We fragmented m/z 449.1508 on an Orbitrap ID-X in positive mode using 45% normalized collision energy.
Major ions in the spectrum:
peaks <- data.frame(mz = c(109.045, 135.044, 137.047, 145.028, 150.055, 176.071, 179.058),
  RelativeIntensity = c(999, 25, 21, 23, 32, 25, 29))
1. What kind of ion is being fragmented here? [M+H]+
2. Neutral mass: 448.1435
3. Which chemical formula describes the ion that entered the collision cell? C25H22FN2O5+
4. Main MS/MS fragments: 150.055 C8H8NO2+; 109.045 C7H6F+
5. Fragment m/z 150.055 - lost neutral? C17H14FNO3
6. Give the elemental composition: C25H21FN2O5
7. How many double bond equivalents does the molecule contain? 16
8. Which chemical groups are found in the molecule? amide, lactam, benzene ring, aryl fluoride
9. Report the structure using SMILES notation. O=C(COc1cccc2c1CCN(Cc1ccc(F)cc1)C2=O)Nc1ccc2c(c1)OCO2
